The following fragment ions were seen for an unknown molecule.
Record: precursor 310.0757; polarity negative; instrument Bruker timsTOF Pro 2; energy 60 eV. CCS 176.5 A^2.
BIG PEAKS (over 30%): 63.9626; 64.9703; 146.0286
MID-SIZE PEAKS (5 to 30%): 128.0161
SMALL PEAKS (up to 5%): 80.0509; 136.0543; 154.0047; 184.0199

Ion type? [M-H]-
Calc. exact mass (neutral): 311.0827
Annotate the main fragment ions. 146.0286 C5H8NO2S-; 64.9703 HO2S-; 63.9626 O2S-
Interpret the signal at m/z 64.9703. HO2S-
Which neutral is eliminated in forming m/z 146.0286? C9H8O3
Composition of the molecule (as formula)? C14H17NO5S
Structure, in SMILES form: COCc1cc(C(=O)O)cc(S(=O)(=O)NC2C=CCC2)c1
